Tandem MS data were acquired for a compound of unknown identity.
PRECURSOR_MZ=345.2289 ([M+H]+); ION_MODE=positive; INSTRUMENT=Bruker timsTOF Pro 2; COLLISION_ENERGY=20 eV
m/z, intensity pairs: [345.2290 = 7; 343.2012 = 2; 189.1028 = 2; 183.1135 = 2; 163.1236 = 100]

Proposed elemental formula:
C19H28N4O2
Suggested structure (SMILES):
CC(=O)N1CCC(CNC(=O)N2CCN(c3ccccc3)CC2)CC1
Compound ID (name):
N-[(1-acetylpiperidin-4-yl)methyl]-4-phenylpiperazine-1-carboxamide
